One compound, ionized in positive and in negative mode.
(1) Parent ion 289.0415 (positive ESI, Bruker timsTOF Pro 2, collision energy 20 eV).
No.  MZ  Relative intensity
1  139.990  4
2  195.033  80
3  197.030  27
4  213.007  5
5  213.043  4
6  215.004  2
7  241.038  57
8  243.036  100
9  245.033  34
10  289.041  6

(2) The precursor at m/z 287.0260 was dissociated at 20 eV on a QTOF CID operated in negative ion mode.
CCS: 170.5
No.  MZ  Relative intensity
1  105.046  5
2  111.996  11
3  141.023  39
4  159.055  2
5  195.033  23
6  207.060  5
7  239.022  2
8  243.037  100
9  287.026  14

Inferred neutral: 288.0342 from 289.0415 as [M+H]+, 288.0333 from 287.0260 as [M-H]-
Formula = C11H13ClN2O3S
Fragments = from the [M-H]- precursor, 243.037 C10H12ClN2OS-; 195.033 C9H8ClN2O-; 141.023 C6H6ClN2-; 111.996 C5H3ClN-; 105.046 C6H5N2-
Smiles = C(=O)(NC(CCSC)C(=O)O)c1cc(Cl)ccn1
